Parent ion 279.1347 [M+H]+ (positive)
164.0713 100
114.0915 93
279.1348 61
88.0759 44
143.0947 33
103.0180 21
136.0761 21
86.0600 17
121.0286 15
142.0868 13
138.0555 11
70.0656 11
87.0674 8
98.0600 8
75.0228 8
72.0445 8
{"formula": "C14H18N2O4", "fragments": "164.0713 C9H10NO2+; 143.0947 C7H13NO2+; 136.0761 C8H10NO+; 121.0286 C7H5O2+; 114.0915 C6H12NO+; 103.0180 C7H3O+; 88.0759 C4H10NO+; 86.0600 C4H8NO+", "smiles": "CC(Oc1ccc(C(N)=O)cc1)C(=O)N1CCOCC1", "instrument": "Bruker timsTOF Pro 2", "collision_energy": "stepped 20/40/60 eV", "ccs": "168.9"}
